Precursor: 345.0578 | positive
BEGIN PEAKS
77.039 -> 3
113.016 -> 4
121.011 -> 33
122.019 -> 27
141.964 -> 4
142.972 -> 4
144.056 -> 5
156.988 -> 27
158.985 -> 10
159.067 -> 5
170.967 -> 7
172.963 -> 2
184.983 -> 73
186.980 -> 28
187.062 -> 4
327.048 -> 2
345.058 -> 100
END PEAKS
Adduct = [M+H]+
Formula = C16H13ClN4OS
Diagnostic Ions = 77.039 = phenyl
Groups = amide, thioether, benzene ring, aryl chloride
Smiles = CSc1ccc(Cl)c(C(=O)Nc2cccc(-c3nnc[nH]3)c2)c1
Instrument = Bruker timsTOF Pro 2
Collision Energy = 20/40/60 eV combined
Ccs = 189.3
